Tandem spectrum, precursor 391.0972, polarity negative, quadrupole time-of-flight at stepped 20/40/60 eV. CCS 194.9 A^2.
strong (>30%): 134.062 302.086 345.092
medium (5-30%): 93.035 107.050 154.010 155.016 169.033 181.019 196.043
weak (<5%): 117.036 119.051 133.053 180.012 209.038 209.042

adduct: [M+HCOO]-
neutral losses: CH2O2 (formic acid from the adduct) to 345.092
formula: C17H18N2O4S
groups: sulfone, urea, benzene ring
smiles: CS(=O)(=O)c1ccc(CNC(=O)NC2COc3ccccc32)cc1
